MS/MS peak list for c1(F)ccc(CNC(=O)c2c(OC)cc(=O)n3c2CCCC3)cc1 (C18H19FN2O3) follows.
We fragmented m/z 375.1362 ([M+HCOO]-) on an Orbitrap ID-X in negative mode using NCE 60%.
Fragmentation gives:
s (above 30% of base peak) at m/z 44.9976.
m (5-30%) at m/z 94.0291,148.0759.
w (below 5%) at m/z 120.0811.
